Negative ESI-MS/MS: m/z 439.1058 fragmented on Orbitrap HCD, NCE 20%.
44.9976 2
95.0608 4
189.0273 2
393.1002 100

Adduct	[M+HCOO]-
Candidate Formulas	C18H17F3N4OS (+0.2 ppm), C14H20ClF5N2O3 (-1.7 ppm), C22H22Cl2F2 (+2.4 ppm); 93 CHNOPSFCl formulas within 5 ppm
Formula	C18H17F3N4OS
Rdbe	11
Smiles	Cc1cc(C)n(C(CNC(=O)c2ccc(C(F)(F)F)nc2)c2ccsc2)n1
